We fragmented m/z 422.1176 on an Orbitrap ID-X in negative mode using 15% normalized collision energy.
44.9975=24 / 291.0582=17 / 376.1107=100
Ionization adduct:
[M+HCOO]-
From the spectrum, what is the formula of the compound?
C21H19N3O2S
What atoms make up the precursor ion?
C22H20N3O4S-
Annotated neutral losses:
CH2O2 (formic acid from the adduct) to 376.1107
Structure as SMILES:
CC(C)NC(=O)Cn1cc(C(=O)c2cc3cccnc3s2)c2ccccc21
